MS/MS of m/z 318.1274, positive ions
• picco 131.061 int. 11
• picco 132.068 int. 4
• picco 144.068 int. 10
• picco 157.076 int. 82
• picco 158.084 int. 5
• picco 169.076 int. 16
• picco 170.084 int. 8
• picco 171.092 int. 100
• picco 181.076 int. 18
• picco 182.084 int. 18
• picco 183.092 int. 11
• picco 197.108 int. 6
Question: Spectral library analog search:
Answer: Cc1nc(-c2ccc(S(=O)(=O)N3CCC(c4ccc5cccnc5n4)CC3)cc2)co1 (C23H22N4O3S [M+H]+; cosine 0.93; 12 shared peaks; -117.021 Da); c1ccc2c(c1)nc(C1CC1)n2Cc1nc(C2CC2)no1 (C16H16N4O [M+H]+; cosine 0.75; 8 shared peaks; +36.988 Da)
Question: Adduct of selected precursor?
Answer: [M+H]+
Question: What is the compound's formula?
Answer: C16H19N3O2S
Question: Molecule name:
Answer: 2-[1-(cyclopropanesulfonyl)piperidin-4-yl]-1,8-naphthyridine
Question: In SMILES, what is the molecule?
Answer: c1cc(C2CCN(S(=O)(=O)C3CC3)CC2)nc2ncccc12
Question: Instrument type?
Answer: Orbitrap ID-X
Question: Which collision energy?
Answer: NCE 60%
